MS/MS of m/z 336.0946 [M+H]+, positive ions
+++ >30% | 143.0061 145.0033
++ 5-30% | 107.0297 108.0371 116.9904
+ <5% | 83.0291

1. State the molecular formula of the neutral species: C13H19ClFN3O2S
2. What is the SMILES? NS(=O)(=O)NCC1CCCN(Cc2ccc(F)cc2Cl)C1
3. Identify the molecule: N-({1-[(2-chloro-4-fluorophenyl)methyl]piperidin-3-yl}methyl)aminosulfonamide
4. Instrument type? Bruker timsTOF Pro 2
5. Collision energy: 60 eV
6. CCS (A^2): 169.9
